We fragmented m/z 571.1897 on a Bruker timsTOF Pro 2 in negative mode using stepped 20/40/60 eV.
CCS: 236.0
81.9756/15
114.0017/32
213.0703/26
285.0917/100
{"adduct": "[2M-H]-", "neutral_mass": "286.0987", "formula": "C12H18N2O4S", "smiles": "COc1cc(C(=O)N(CCC(=O)O)CC(C)C)sn1"}
